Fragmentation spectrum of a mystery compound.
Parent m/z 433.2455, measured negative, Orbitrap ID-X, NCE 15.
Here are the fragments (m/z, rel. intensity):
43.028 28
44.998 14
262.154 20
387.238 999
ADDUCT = [M+HCOO]-
NEUTRAL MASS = 388.2474
FORMULA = C21H32N4O3
SMILES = CC(C)(C)C(=O)Nc1ccc(C(=O)NCCNC(=O)NC2CCCCC2)cc1
